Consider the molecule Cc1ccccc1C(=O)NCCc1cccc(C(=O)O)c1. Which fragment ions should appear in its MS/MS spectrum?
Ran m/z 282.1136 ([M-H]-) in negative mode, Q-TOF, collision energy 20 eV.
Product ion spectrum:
Ion m/z: 91.0558, 134.0611, 238.1238, 282.1143
height: 19, 21, 80, 100
assignment: C7H7-, C8H8NO-, C16H16NO-, C17H16NO3-
